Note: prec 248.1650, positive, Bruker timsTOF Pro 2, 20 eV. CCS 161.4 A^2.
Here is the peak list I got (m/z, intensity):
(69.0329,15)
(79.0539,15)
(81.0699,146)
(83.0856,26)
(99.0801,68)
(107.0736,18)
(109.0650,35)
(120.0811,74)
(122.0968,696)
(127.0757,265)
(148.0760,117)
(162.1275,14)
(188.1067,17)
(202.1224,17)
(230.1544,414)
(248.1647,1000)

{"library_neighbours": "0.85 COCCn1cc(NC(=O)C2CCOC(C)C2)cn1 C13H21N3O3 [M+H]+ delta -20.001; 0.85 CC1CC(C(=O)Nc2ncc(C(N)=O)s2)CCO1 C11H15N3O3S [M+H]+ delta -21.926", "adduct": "[M+H]+", "formula": "C15H21NO2", "smiles": "Cc1ccc(NC(=O)C2CCOC(C)C2)cc1C"}
